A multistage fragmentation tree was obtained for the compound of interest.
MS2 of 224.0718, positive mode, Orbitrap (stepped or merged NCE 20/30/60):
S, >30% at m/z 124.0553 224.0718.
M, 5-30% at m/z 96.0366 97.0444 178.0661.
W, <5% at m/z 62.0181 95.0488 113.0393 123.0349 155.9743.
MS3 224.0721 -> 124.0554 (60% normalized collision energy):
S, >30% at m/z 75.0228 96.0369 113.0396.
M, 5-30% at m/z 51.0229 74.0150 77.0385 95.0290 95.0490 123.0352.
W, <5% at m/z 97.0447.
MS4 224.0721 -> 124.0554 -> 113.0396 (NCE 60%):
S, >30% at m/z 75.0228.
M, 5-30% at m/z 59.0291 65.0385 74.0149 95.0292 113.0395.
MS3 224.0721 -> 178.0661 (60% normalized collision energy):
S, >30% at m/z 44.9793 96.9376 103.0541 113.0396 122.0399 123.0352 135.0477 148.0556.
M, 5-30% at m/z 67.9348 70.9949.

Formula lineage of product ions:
C11H11FNO3+ -(C4H4O3)-> C7H7FN+
C11H11FNO3+ -(CH2O2)-> C10H9FNO+
{"adduct": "[M+H]+", "formula": "C11H10FNO3", "smiles": "O=C(O)C1CC(=O)N(c2cccc(F)c2)C1", "name": "1-(3-fluorophenyl)-5-oxopyrrolidine-3-carboxylic acid"}
